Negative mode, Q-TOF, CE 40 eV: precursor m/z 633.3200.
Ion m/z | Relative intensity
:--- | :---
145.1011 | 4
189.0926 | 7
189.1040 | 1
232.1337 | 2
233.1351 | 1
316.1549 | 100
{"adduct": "[2M-H]-", "formula": "C18H23NO4", "precursor_ion": "C36H45N2O8-", "groups": "carboxylic acid; amide; benzene ring; morpholine", "smiles": "CC1(C(=O)N2CCOC(CC(=O)O)C2)CCCc2ccccc21"}
